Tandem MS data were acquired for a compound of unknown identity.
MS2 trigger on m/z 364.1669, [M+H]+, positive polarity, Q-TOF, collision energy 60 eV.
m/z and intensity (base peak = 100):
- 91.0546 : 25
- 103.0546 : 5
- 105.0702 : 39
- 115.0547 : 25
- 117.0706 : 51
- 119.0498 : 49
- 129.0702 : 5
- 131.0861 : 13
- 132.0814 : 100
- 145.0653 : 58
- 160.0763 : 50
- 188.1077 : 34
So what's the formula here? C21H21N3O3. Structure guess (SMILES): COc1ccc(-c2noc(CN3CCC4(C3)OCc3ccccc34)n2)cc1.
